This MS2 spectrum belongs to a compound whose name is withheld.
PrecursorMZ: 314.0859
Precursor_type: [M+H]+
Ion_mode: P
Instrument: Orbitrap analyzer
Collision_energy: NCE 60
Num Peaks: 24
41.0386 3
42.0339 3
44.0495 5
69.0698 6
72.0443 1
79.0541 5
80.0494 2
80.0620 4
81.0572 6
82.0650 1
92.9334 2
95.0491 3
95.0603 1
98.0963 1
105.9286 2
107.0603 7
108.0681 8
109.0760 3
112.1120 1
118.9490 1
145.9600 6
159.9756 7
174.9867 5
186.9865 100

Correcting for [M+H]+, the parent compound comes out at 314.0859 - 1.0073 = 313.0786 Da.
The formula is C13H20BrN3O (-1.1 ppm, RDBE 5).
Annotated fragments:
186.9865 C6H8BrN2+, loss of C7H13NO
174.9867 C5H8BrN2+, loss of C8H13NO
108.0681 C6H8N2+, loss of C7H13BrNO
107.0603 C6H7N2+, loss of C7H14BrNO
81.0572 C5H7N+, loss of C8H14BrN2O
80.0620 C6H8+, loss of C7H13BrN3O
79.0541 C6H7+, loss of C7H14BrN3O
69.0698 C5H9+, loss of C8H12BrN3O
44.0495 C2H6N+, loss of C11H15BrN2O
Identified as Brc1c(C)nn(CC(=O)N(C)C2CCCC2)c1C (molecular formula C13H20BrN3O).
Closely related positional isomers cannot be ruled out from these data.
